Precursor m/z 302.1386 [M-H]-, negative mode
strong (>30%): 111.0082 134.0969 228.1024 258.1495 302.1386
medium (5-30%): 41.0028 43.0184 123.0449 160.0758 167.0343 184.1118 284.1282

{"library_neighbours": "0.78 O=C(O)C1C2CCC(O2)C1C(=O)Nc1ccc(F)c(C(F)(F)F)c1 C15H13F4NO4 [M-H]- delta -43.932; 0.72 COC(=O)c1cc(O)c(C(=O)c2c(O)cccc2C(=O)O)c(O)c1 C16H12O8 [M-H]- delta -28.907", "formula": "C17H21NO4", "precursor_ion": "C17H20NO4-", "fragments": "258.1495 C16H20NO2-, 228.1024 C14H14NO2-, 134.0969 C9H12N-", "neutral_losses": "CO2 (carbon dioxide) to 258.1495", "smiles": "CCc1cccc(C)c1NC(=O)C1C2CCC(O2)C1C(=O)O", "instrument": "Orbitrap ID-X", "collision_energy": "merged NCE 20/30/60"}
